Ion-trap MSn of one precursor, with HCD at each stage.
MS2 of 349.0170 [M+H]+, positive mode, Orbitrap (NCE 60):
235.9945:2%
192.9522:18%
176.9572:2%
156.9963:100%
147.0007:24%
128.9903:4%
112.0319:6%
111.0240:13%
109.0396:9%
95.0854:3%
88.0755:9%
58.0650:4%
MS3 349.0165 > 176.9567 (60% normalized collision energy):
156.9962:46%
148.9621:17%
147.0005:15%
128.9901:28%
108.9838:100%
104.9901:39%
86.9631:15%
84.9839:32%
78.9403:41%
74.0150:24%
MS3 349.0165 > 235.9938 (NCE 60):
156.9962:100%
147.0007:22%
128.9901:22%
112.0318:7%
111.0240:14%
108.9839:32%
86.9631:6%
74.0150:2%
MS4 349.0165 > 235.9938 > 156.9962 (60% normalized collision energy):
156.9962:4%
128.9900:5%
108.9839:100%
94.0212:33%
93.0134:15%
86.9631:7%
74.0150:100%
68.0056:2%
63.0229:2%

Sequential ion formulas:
C11H11ClFN4O4S+ -(C5H8N4O3)-> C6H3ClFOS+
C11H11ClFN4O4S+ -(C3H3N3O2)-> C8H8ClFNO2S+
Q: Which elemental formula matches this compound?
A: C11H10ClFN4O4S
Q: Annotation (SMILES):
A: O=C(O)c1cn(CCNS(=O)(=O)c2ccc(F)c(Cl)c2)nn1
